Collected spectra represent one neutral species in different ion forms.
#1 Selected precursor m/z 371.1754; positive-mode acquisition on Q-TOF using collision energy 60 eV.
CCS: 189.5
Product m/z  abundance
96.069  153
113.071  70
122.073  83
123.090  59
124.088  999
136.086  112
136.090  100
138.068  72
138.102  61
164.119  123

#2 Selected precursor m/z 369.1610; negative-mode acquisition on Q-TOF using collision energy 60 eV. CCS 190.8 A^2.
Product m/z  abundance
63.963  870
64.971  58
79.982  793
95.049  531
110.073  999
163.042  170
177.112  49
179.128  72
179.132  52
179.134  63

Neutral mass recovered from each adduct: 370.1681 from 371.1754 as [M+H]+; 370.1683 from 369.1610 as [M-H]-.
{"formula": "C16H26N4O4S", "fragments": "from the [M-H]- precursor, 163.042 C6H11O3S-, 110.073 C5H8N3-, 79.982 H2NO2S-, 64.971 HO2S-, 63.963 O2S-", "name": "N-[1-(1,3-dimethyl-1H-pyrazol-5-yl)-2-oxopiperidin-3-yl]-2-(oxolan-2-yl)ethane-1-sulfonamide", "smiles": "O1CCCC1CCS(=O)(=O)NC1CCCN(c2cc(C)nn2C)C1=O"}
